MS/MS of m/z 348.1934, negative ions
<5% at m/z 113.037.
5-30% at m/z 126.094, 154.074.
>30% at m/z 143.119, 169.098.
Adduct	[M+HCOO]-
Formula	C17H25N3O2
Fragments	169.098 C8H13N2O2-; 154.074 C7H10N2O2-; 143.119 C7H15N2O-; 126.094 C7H12NO-
Smiles	CCC(C)NC(=O)C(C)NC(=O)NC1CC1c1ccccc1
Instrument	Bruker timsTOF Pro 2
Collision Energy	40 eV
Ccs	189.7
